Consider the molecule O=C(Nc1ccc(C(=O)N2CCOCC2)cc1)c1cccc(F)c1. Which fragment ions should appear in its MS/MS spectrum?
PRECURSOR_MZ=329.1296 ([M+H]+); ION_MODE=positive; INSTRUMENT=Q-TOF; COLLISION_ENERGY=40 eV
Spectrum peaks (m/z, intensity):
93.0337 = 3, 95.0294 = 11, 121.0290 = 64, 123.0247 = 100, 242.0619 = 35
CCS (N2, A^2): 184.5
